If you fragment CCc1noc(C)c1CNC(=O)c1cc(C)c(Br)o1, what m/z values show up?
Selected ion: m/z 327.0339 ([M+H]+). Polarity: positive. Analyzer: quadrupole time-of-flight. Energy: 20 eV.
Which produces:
m/e	RA
96.0448	64.9
100.0764	5.1
112.0762	74.2
124.0759	43.9
186.9391	36.0
203.9653	19.8
215.9663	18.4
327.0343	100.0
Collision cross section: 170.9
